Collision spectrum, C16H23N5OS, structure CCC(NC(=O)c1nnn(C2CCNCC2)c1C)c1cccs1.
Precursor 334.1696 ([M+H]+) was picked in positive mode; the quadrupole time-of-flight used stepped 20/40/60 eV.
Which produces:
82.066 31 C5H8N+
84.082 61 C5H10N+
97.011 100 C5H5S+
125.043 96 C7H9S+
136.076 25
138.038 12 C7H8NS+
153.127 16
165.103 15
166.033 16 C8H8NOS+
206.064 7
220.080 21
221.111 18
223.091 25
249.106 75
277.138 8
334.170 84 C16H24N5OS+
Collision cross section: 194.2
